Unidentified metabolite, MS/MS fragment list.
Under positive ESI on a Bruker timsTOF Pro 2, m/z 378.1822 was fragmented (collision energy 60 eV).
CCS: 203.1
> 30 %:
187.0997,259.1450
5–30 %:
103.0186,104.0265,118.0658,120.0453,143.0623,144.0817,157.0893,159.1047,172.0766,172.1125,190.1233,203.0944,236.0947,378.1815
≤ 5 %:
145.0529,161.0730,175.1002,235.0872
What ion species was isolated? [M+H]+
What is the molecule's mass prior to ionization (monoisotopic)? 377.1739
Ion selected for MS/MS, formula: C22H24N3O3+
Annotate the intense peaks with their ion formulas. 190.1233 C12H16NO+; 187.0997 C12H13NO+; 159.1047 C11H13N+; 144.0817 C10H10N+; 143.0623 C9H7N2+
What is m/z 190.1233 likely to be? C12H16NO+
Which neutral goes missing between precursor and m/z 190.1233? C10H8N2O2
Formula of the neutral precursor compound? C22H23N3O3
Rings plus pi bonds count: 13
Functional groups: amide; alcohol; benzene ring; pyrrolidine; pyrimidine
Molecular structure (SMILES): Cc1nc2ccccc2c(=O)n1-c1ccc(C(=O)N2CC(C)C(CO)C2)cc1
